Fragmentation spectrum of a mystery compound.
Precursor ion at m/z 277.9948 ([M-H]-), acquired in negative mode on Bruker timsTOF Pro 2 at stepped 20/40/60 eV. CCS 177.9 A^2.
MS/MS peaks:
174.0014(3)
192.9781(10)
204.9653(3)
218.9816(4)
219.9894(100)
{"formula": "C12H9NO3S2", "smiles": "c1c(OCC(=O)O)c2ccsc2c2nc(C)sc12"}
